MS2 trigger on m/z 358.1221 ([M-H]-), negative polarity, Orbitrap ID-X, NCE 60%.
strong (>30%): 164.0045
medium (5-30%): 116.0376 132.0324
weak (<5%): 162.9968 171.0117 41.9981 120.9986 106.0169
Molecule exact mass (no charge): 359.1304
Precursor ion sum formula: C18H20N3O3S-
Assign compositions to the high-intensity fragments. 164.0045 C7H4N2OS-; 162.9968 C7H3N2OS-; 116.0376 C7H4N2-
Peak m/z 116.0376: C7H4N2-
Which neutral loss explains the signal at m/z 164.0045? C11H16NO2
Identify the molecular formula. C18H21N3O3S
Calculate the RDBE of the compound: 10
Based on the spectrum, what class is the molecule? Sulfinylbenzimidazoles
Functional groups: methoxy, benzene ring, pyridine, imidazole
Best-matching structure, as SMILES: c12ccccc1nc([S+]([O-])Cc1nccc(OCCCOC)c1C)[nH]2
What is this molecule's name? Rabeprazole
